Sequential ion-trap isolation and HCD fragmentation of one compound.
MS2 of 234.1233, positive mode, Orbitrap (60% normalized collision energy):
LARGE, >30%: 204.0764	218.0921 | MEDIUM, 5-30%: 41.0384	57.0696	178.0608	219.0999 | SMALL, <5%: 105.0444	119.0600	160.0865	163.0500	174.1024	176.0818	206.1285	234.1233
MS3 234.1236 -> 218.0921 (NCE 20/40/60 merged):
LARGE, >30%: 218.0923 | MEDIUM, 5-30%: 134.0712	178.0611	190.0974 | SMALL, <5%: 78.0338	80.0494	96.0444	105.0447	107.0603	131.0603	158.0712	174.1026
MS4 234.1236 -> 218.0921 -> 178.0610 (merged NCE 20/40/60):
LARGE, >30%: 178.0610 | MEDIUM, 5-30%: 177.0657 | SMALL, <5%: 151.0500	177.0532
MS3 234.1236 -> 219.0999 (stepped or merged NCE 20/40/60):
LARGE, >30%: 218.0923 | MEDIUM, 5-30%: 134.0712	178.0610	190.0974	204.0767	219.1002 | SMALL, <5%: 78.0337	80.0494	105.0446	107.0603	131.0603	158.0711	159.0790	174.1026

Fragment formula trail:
C12H16N3O2+ -(CH4)-> C11H12N3O2+ -(C3H4)-> C8H8N3O2+
C12H16N3O2+ -(CH3)-> C11H13N3O2+
1. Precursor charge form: [M+H]+
2. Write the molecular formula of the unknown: C12H15N3O2
3. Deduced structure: Cn1nc(C(C)(C)C)c2cc(C(=O)O)cnc21
